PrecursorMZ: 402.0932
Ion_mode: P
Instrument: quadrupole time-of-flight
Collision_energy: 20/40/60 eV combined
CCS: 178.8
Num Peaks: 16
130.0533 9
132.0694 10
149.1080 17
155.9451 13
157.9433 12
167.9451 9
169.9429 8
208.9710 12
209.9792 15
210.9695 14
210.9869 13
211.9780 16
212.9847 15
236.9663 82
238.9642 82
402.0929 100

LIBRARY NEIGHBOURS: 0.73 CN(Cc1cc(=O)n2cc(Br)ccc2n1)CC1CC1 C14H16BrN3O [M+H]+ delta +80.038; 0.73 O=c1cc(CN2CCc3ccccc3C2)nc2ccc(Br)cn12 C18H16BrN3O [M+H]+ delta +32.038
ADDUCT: [M+H]+
NEUTRAL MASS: 401.0851
FORMULA: C18H20BrN5O
PRECURSOR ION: C18H21BrN5O+
SMILES: Cc1nn(C)cc1C1CCCN1C(=O)c1c(C)nc2ccc(Br)cn12
